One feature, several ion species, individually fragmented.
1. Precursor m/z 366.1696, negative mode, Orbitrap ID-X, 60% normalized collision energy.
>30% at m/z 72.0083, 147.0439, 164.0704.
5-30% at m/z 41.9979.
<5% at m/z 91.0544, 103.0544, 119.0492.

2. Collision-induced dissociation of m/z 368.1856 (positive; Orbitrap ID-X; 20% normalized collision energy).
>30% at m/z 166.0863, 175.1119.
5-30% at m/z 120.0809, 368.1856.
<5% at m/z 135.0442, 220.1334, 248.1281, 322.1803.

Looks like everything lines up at 367.1769 from 366.1696 as [M-H]-, 367.1783 from 368.1856 as [M+H]+ neutral.
{"formula": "C22H25NO4", "fragments": "from the [M-H]- precursor, 164.0704 C9H10NO2-; 147.0439 C9H7O2-; 91.0544 C7H7-; 72.0083 C2H2NO2-; 41.9979 CNO-", "smiles": "CC1(C)CCc2cc(CC(=O)NC(Cc3ccccc3)C(=O)O)ccc2O1"}
